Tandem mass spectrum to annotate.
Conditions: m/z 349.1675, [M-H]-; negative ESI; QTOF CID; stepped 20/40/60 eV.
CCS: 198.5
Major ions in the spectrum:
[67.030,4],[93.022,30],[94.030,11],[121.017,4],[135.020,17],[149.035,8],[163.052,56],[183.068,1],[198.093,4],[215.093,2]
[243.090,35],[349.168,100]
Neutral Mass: 350.1743
Formula: C20H22N4O2
Groups: amide; benzene ring; pyridine; pyrazole
Smiles: CC(Oc1ccc(C(=O)NCCCn2cccn2)cn1)c1ccccc1
